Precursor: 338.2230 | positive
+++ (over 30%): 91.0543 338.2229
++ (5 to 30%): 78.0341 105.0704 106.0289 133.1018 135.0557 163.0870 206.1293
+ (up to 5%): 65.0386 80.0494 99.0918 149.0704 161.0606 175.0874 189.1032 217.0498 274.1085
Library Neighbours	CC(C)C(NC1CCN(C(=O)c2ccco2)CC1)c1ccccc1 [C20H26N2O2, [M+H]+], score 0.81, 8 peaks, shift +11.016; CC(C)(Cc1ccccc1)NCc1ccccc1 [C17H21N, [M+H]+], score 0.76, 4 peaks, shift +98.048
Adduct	[M+H]+
Formula	C21H27N3O
Fragments	206.1293 C11H16N3O+; 163.0870 C9H11N2O+; 135.0557 C7H7N2O+; 133.1018 C10H13+; 106.0289 C6H4NO+; 105.0704 C8H9+; 78.0341 C5H4N+
Groups	amide, tertiary amine, benzene ring, pyridine
Smiles	C(N1CCCN(C(=O)c2ccncc2)CC1)C(C)(C)c1ccccc1
Instrument	Bruker timsTOF Pro 2
Collision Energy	stepped 20/40/60 eV
Ccs	179.0
